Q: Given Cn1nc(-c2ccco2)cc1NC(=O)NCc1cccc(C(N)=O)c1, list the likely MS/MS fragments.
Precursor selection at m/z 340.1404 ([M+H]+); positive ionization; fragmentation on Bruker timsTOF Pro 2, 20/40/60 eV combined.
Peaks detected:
mz,intensity
92.0501,12
119.0601,32
134.0646,7
136.0874,18
149.0591,7
160.0410,21
162.0670,27
164.0826,84
190.0619,100
323.1149,57
340.1416,67
